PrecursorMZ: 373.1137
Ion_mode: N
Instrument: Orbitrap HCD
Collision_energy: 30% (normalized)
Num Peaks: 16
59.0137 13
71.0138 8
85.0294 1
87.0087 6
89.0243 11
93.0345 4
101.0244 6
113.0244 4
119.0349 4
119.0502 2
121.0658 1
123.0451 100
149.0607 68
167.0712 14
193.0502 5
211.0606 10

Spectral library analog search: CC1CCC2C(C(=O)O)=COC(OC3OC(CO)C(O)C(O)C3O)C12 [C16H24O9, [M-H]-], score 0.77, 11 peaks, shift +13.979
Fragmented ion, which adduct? [M-H]-
State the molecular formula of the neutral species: C16H22O10
Annotated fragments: 167.0712 C9H11O3-; 149.0607 C9H9O2-; 123.0451 C7H7O2-; 89.0243 C3H5O3-; 59.0137 C2H3O2-
Notable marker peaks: 59.0137 = acetate or sugar cross-ring ion
NP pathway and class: Terpenoids; Monoterpenoids
Q: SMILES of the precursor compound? O=C(O)C1=COC(OC2OC(CO)C(O)C(O)C2O)C2C(CO)=CCC12
Compound: Geniposidic acid
